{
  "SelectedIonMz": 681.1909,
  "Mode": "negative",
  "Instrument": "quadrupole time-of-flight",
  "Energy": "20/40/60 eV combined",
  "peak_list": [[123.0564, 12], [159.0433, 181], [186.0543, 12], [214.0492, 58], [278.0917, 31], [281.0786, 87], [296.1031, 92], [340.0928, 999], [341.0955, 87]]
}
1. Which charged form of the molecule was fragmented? [2M-H]-
2. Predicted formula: C15H14F3N3O3
3. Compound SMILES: Cn1nccc1C(=O)N(CC(=O)O)Cc1ccc(C(F)(F)F)cc1
